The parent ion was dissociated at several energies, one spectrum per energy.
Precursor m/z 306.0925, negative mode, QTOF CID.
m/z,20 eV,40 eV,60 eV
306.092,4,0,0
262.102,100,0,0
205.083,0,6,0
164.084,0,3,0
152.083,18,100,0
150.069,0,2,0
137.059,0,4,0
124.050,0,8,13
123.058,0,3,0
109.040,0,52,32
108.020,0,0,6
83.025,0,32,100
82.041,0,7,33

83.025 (C3H3N2O-) becomes the base peak at high energy, while 262.102 (C13H16N3OS-) holds that role at low energy.
ADDUCT: [M-H]-
FRAGMENTS: 262.102 C13H16N3OS-; 152.083 C7H10N3O-; 124.050 C5H6N3O-; 109.040 C5H5N2O-; 83.025 C3H3N2O-
FORMULA: C14H17N3O3S
SMILES: c1(C2CCN(Cc3cc(C(=O)O)sc3C)C2)noc(C)n1
NAME: 5-methyl-4-{[3-(5-methyl-1,2,4-oxadiazol-3-yl)pyrrolidin-1-yl]methyl}thiophene-2-carboxylic acid
